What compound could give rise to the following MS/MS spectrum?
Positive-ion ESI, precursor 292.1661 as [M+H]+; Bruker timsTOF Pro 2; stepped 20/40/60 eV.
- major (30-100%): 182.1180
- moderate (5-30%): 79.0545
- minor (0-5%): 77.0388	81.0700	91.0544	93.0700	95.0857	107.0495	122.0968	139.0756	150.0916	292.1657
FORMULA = C15H21N3O3
SMILES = COC(=O)C12CCCC1CN(Cc1nc(C3CC3)no1)C2
